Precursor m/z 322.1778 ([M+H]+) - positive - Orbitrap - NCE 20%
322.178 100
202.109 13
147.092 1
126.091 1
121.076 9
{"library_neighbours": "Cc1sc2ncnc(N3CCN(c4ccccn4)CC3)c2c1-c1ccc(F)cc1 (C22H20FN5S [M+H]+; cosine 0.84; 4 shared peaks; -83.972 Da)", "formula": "C17H19N7", "smiles": "Cc1cnn(-c2cc(N3CCN(c4ccccn4)CC3)ncn2)c1", "name": "4-(4-methyl-1H-pyrazol-1-yl)-6-[4-(pyridin-2-yl)piperazin-1-yl]pyrimidine"}
